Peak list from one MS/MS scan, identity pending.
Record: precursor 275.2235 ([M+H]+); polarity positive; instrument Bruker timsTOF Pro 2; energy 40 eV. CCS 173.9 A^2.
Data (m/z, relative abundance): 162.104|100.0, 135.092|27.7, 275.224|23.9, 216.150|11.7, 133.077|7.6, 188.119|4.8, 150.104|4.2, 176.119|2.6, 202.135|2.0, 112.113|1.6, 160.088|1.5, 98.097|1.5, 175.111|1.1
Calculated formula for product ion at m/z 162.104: C9H12N3+
Which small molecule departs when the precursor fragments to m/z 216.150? C3H9N
Predicted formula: C16H26N4
Candidate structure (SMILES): Cc1cc(N2CCC(NC(C)C)CC2)nc(C2CC2)n1
